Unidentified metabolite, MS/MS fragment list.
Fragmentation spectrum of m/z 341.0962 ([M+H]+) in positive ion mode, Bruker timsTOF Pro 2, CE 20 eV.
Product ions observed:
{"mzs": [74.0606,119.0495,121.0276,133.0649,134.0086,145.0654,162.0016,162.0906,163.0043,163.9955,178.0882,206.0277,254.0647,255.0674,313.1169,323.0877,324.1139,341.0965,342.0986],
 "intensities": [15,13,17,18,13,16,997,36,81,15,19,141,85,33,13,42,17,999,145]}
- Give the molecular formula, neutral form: C18H16N2O3S
- Functional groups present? amide; phenol; benzene ring; morpholine; thiazole
- Deduced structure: O=C(c1ccc2ncsc2c1)N1CCOC(c2cccc(O)c2)C1
